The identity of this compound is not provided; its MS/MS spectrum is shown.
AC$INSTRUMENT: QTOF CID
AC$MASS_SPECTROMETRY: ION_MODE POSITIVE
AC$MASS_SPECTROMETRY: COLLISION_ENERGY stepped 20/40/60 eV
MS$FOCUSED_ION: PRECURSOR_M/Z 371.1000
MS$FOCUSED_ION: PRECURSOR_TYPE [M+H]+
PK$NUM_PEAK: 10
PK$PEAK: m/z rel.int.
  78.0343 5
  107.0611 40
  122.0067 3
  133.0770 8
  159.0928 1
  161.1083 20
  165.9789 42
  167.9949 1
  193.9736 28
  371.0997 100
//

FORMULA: C18H18N4OS2
SMILES: O=C(NC1CCN(c2ccccn2)CC1)c1cnc(-c2ccsc2)s1
NAME: N-[1-(pyridin-2-yl)piperidin-4-yl]-2-(thiophen-3-yl)-1,3-thiazole-5-carboxamide
